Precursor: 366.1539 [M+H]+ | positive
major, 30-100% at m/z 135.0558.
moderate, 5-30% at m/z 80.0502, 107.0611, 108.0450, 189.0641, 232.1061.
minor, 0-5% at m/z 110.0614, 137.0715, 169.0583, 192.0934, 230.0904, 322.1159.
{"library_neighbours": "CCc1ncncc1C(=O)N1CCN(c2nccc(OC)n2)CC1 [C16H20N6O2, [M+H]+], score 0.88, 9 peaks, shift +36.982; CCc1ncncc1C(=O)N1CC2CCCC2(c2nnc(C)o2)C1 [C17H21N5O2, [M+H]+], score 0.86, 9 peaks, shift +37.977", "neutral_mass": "365.1463", "formula": "C17H18F3N5O", "fragments": "232.1061 C10H13F3N3+, 189.0641 C8H8F3N2+, 135.0558 C7H7N2O+", "groups": "amide; pyridine; piperazine; pyrimidine; trifluoromethyl", "smiles": "c1(C)ncnc(C)c1C(=O)N1CCN(c2ncccc2C(F)(F)F)CC1", "instrument": "Bruker timsTOF Pro 2", "collision_energy": "40 eV", "ccs": "185.2"}
